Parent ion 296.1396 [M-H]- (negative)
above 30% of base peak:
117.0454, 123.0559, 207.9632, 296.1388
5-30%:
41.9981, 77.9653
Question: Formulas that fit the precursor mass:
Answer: C17H19N3O2 (-2.9 ppm), C8H21FN7O2P (-3.2 ppm), C10H24FN5S2 (+3.9 ppm); 10 CHNOPSFCl formulas within 5 ppm
Question: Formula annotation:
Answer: C17H19N3O2
Question: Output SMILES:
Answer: c1(C2CC2CNC(=O)c2cc(C(N)=O)cn2C)ccccc1
Question: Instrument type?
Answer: Orbitrap ID-X
Question: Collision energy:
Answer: stepped or merged NCE 20/30/60
